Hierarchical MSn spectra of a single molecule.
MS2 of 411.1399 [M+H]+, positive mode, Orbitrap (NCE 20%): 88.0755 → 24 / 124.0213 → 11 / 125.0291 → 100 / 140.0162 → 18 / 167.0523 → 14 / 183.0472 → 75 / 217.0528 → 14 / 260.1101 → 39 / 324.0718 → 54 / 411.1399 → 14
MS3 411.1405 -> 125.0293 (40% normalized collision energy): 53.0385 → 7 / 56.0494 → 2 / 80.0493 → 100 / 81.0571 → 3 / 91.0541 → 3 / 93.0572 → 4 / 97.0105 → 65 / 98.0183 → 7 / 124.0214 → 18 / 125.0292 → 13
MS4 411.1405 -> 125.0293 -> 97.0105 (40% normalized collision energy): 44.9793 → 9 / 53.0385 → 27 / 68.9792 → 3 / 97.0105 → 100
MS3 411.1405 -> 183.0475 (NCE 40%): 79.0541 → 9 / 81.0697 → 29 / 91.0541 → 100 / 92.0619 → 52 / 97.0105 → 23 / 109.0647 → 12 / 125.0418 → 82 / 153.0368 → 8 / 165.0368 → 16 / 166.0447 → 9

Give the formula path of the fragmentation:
C19H27N2O4S2+ -(C13H20NO4S)-> C6H7NS+ -(CH2N)-> C5H5S+
C19H27N2O4S2+ -(C10H16N2O2S)-> C9H11O2S+
Composition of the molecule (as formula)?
C19H26N2O4S2
Resolved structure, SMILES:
COc1cc(C)c(C)cc1S(=O)(=O)NCC(c1cccs1)N1CCOCC1
